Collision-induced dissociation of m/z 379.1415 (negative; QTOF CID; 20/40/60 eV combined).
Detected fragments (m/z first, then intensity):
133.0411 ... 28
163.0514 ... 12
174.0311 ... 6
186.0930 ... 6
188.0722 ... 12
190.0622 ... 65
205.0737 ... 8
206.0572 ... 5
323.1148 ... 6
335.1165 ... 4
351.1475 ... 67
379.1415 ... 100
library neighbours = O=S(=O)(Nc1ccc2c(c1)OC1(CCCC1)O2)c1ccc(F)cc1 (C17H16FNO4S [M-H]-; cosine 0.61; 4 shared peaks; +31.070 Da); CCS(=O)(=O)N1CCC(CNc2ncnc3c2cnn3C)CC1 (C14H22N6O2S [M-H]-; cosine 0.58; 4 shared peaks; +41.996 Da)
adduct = [M-H]-
formula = C20H20N4O4
groups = amide, phenol, benzene ring, pyridine, pyrimidine
smiles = CC1CCN(C(=O)c2ccc3c(=O)n(C)c(=O)n(C)c3n2)c2c(O)cccc21
